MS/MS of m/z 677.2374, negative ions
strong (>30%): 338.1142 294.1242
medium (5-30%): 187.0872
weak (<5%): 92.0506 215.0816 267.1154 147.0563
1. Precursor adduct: [2M-H]-
2. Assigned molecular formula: C18H17N3O4
3. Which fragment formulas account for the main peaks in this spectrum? 338.1142 C18H16N3O4-, 294.1242 C17H16N3O2-, 187.0872 C11H11N2O-
4. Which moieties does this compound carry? carboxylic acid, amide, lactam, benzene ring, pyridine
5. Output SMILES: CC1CC(NC(=O)c2ccc(C(=O)O)nc2)C(=O)N1c1ccccc1
6. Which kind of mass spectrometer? Bruker timsTOF Pro 2
7. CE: stepped 20/40/60 eV
8. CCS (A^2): 254.9
